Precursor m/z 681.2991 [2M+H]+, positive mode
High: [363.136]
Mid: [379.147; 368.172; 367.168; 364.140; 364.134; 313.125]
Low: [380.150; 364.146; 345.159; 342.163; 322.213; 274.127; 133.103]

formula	C16H24N2O4S
precursor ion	C32H49N4O8S2+
fragments	133.103 C10H13+
smiles	CC1(C)C2CCC1(C)C(NC(=O)c1coc(CS(C)(=O)=O)n1)C2
instrument	Bruker timsTOF Pro 2
collision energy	40 eV
ccs	254.8
